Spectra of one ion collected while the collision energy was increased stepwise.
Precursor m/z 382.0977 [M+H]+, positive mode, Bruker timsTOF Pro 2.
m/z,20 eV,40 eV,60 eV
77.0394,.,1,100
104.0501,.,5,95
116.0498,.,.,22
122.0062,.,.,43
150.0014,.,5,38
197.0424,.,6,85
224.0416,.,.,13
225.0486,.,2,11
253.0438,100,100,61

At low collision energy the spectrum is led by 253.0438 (C14H9N2OS+); at high energy, 77.0394 (C6H5+) takes over.
Identify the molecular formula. C18H15N5O3S
Candidate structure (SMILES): O=C(NCCc1nc(=O)o[nH]1)c1cn(-c2ccccc2)nc1-c1cccs1
